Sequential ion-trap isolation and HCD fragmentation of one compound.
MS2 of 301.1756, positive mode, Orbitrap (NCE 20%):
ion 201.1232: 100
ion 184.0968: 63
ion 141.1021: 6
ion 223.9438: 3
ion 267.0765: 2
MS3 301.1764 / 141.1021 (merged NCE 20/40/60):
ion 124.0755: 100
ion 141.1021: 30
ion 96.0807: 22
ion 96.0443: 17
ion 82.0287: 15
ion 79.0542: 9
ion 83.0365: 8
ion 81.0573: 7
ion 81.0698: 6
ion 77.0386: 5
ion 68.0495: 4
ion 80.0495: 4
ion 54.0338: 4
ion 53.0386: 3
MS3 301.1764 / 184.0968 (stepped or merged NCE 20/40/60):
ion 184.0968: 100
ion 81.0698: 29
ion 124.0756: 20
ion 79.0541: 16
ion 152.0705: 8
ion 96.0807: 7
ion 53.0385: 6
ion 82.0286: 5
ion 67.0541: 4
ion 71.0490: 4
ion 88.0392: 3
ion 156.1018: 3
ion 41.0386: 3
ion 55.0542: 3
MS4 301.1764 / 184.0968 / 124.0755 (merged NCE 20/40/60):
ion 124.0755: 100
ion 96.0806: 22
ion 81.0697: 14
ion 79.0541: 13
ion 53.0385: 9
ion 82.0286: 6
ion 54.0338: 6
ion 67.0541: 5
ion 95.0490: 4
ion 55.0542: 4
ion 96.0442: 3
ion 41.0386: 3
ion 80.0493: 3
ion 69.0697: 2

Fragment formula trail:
C14H25N2O5+, minus C7H12O4 gives C7H13N2O+
C14H25N2O5+, minus C5H11NO2 gives C9H14NO3+, minus C2H4O2 gives C7H10NO+
Fragmented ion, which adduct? [M+H]+
Write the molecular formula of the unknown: C14H24N2O5
Write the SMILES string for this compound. COC(=O)C(CC1CCCNC1=O)NC(=O)OC(C)(C)C
